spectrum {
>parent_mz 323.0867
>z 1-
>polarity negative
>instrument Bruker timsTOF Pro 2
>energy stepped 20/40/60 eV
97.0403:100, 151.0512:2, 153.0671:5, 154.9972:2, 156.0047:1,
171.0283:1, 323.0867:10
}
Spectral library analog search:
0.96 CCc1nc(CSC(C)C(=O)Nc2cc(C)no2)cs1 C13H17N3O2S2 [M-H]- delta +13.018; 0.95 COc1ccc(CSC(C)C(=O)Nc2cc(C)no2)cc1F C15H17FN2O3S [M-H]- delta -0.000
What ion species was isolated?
[M-H]-
Write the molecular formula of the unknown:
C15H17FN2O3S
MS2 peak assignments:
153.0671 C7H9N2O2-, 97.0403 C4H5N2O-
Hydrogen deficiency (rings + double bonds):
8
What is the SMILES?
c1cc(OC)c(CSC(C)C(=O)Nc2cc(C)no2)cc1F
